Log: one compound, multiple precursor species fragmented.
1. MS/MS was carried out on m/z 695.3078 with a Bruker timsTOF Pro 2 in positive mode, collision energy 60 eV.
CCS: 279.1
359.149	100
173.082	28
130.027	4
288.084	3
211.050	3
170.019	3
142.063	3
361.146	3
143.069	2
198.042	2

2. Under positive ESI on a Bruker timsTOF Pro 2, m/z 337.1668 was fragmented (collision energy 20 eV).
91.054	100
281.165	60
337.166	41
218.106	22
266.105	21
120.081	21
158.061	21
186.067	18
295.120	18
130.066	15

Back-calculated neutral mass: 336.1593 from 695.3078 as [2M+Na]+; 336.1595 from 337.1668 as [M+H]+.
1. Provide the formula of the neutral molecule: C19H20N4O2
2. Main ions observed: from the [M+H]+ precursor, 295.120 C16H15N4O2+; 186.067 C10H8N3O+; 158.061 C10H8NO+; 120.081 C8H10N+; 91.054 C7H7+
3. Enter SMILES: CCCOc1ccccc1NC(=O)c1cn(Cc2ccccc2)nn1
